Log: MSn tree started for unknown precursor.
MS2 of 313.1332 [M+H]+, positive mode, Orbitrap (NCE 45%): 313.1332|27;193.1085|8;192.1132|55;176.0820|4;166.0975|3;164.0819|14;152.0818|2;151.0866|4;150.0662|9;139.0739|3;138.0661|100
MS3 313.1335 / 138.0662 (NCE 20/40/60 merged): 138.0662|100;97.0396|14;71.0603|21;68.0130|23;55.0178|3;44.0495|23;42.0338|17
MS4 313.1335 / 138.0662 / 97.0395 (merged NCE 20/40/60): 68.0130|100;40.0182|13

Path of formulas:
C13H21N4O3S+, minus C7H13NO2S gives C6H8N3O+, minus C2H3N gives C4H5N2O+
What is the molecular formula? C13H20N4O3S. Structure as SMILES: COc1cc(N2CCC(NS(=O)(=O)C3CC3)CC2)ncn1.
